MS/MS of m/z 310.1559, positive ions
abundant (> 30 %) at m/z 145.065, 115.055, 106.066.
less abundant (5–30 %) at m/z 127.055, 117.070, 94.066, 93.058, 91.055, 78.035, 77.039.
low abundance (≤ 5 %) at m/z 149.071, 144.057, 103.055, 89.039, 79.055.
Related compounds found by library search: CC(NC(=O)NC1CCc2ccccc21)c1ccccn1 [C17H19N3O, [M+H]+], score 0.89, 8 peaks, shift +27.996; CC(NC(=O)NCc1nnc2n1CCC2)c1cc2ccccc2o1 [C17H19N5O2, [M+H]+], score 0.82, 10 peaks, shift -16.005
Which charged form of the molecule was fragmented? [M+H]+
Neutral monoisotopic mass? 309.1477
Which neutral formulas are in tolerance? C16H24NO3P (-2.4 ppm), C18H19N3O2 (+2.9 ppm), C12H21F2N3O4 (-4.5 ppm), C10H24ClN7S (-5.2 ppm); 26 CHNOPSFCl formulas within 10 ppm
Deduce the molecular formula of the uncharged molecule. C18H19N3O2
Which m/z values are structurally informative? 77.039 = phenyl
Structural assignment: Cc1c(CNC(=O)NCCc2ccccn2)oc2ccccc12
Instrument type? Bruker timsTOF Pro 2
Energy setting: 60 eV
CCS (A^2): 173.6
